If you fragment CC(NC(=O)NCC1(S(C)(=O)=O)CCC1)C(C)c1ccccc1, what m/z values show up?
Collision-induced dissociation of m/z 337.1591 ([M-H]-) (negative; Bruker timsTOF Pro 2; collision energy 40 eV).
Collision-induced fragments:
strong (>30%): 78.987 133.033
medium (5-30%): 63.963
weak (<5%): 118.007
Collision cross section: 184.8
